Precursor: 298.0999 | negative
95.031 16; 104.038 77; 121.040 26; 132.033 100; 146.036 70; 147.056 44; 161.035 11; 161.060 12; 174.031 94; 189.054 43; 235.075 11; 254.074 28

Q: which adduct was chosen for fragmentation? [M-H]-
Which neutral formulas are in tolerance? C16H14FN3O2 (+0.6 ppm), C14H19FNO3P (-5.0 ppm), C14H13F4N3 (+8.7 ppm), C12H20ClF2NO3 (-9.4 ppm); 33 CHNOPSFCl formulas within 10 ppm
So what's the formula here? C16H14FN3O2
Assign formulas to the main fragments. 174.031 C8H4N3O2-, 132.033 C7H4N2O-, 104.038 C6H4N2-
Q: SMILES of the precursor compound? Cn1cc(C(=O)NCc2cccc(F)c2)c(-c2ccoc2)n1
Instrument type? Bruker timsTOF Pro 2
Energy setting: 40 eV
CCS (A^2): 173.1
